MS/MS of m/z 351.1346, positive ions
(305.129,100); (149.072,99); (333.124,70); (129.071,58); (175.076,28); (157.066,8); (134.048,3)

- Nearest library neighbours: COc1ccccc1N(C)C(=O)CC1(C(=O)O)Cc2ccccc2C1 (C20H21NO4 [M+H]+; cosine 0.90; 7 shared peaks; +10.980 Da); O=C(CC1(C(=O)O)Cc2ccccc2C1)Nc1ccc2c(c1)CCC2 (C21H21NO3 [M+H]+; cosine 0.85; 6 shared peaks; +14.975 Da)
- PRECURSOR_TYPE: [M+H]+
- Molecular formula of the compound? C20H18N2O4
- Any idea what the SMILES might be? COc1ccc(C#N)cc1NC(=O)CC1(C(=O)O)Cc2ccccc2C1
- Instrument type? Bruker timsTOF Pro 2
- Which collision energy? 20 eV
- Collision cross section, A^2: 186.0
